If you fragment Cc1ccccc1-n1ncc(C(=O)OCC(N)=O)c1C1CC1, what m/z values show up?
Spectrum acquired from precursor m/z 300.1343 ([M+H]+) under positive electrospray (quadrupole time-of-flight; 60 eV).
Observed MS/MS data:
#m/z	intensità
91.0551	1.00
115.0552	0.28
117.0581	0.54
129.0651	0.24
130.0664	0.80
142.0664	0.22
143.0720	0.32
154.0664	0.48
155.0680	0.39
156.0792	0.60
157.0856	0.59
167.0715	0.32
168.0755	0.34
169.0779	0.41
170.0915	0.29
181.0781	0.64
182.0847	0.60
183.0908	0.65
195.0916	0.29
Ion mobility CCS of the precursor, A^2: 170.4
